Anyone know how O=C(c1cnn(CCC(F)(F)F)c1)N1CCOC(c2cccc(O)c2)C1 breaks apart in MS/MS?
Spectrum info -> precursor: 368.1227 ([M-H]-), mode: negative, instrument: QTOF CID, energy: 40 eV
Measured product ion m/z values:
MZ 67.030 INT 7 "C3H3N2-" | MZ 111.020 INT 13 | MZ 121.027 INT 10 | MZ 133.064 INT 6 | MZ 135.044 INT 12 "C8H7O2-" | MZ 136.052 INT 6 | MZ 144.044 INT 5 "C9H6NO-" | MZ 148.078 INT 9 | MZ 150.067 INT 7 "C7H8N3O-" | MZ 156.045 INT 6 "C10H6NO-" | MZ 160.077 INT 4 "C10H10NO-" | MZ 178.087 INT 33 "C10H12NO2-" | MZ 185.073 INT 6 | MZ 204.065 INT 6 "C11H10NO3-" | MZ 236.061 INT 6 | MZ 254.096 INT 11 | MZ 255.074 INT 4 | MZ 272.105 INT 100 "C14H14N3O3-" | MZ 308.105 INT 6 "C17H14N3O3-" | MZ 348.114 INT 11 "C17H16F2N3O3-"
